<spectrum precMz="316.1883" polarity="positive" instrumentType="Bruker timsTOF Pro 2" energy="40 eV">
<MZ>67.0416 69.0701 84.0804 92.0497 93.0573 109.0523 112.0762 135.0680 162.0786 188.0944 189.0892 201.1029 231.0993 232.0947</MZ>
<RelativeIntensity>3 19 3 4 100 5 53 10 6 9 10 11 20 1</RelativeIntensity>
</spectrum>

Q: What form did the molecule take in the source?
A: [M+H]+
Q: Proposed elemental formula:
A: C15H21N7O
Q: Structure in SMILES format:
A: O=C(N1CCCCC1)N1CCN(c2ncnc3nc[nH]c23)CC1
